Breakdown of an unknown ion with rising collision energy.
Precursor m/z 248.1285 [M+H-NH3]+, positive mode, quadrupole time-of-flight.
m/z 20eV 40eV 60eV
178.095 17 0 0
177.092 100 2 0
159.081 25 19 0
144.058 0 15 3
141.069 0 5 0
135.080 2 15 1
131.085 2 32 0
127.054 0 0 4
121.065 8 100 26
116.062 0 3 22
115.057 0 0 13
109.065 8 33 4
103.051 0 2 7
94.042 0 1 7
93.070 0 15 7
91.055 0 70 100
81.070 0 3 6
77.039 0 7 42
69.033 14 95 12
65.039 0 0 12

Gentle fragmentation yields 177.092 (C11H13O2+) as the main ion, while stronger fragmentation makes 91.055 (C7H7+) the main ion.
fragments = 177.092 C11H13O2+; 159.081 C11H11O+; 144.058 C10H8O+; 135.080 C9H11O+; 131.085 C10H11+; 121.065 C8H9O+; 116.062 C9H8+; 115.057 C9H7+
formula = C14H20N2O3
smiles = Cc1cccc(OCCCC(=O)N(C)CC(N)=O)c1
